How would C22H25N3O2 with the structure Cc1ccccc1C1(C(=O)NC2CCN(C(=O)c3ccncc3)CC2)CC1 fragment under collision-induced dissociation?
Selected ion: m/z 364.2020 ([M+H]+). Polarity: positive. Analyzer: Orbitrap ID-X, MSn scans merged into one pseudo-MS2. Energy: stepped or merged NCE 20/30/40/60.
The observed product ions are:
51.0229 53 C4H3+
63.0229 56 C5H3+
65.0385 421 C5H5+
79.0415 41 C5H5N+
80.0492 46 C5H6N+
89.0385 40 C7H5+
91.0541 999 C7H7+
115.0542 240 C9H7+
116.0620 221 C9H8+
131.0854 640 C10H11+
189.1022 54 C11H13N2O+
364.2017 106 C22H26N3O2+
